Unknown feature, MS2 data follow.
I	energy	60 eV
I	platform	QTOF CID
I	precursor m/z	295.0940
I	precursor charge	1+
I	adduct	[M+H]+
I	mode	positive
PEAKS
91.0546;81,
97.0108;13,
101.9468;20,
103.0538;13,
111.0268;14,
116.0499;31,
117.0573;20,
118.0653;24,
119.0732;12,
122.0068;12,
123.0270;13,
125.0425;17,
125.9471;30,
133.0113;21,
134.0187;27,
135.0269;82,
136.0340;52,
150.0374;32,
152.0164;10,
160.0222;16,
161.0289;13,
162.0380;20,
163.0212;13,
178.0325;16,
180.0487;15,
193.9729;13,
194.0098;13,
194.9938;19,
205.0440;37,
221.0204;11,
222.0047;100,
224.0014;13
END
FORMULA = C14H18N2OS2
SMILES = CC(C)CSc1nc2sc3c(c2c(=O)[nH]1)CCCC3
